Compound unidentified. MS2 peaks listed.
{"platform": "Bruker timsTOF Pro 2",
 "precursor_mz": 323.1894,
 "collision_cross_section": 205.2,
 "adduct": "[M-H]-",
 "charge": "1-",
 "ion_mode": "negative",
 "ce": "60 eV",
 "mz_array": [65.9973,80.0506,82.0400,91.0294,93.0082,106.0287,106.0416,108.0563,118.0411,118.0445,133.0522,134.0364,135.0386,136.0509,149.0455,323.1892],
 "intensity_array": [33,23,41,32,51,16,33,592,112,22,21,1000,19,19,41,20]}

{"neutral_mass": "324.1950", "formula": "C19H24N4O", "smiles": "Cc1nnccc1NC(=O)N1CCC(CCc2ccccc2)CC1"}
